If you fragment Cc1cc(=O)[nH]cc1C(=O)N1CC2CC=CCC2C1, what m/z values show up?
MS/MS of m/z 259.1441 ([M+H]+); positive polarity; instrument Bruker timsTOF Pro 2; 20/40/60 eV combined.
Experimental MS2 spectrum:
259.145,100%
136.040,41%
108.045,22%
124.113,18%
80.050,9%
138.056,5%
79.054,5%
95.086,4%
122.097,4%
68.050,4%
91.054,3%
153.067,3%
Collision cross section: 165.3
